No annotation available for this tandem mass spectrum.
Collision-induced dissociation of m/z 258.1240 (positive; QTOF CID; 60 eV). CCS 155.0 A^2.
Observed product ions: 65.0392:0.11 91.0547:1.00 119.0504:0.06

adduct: [M+H]+
neutral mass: 257.1164
precursor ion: C14H16N3O2+
fragments: 119.0504 C8H7O+; 91.0547 C7H7+
formula: C14H15N3O2
rdbe: 9
groups: amide, benzene ring
smiles: Cc1ccccc1C(=O)NC1(c2ncon2)CCC1
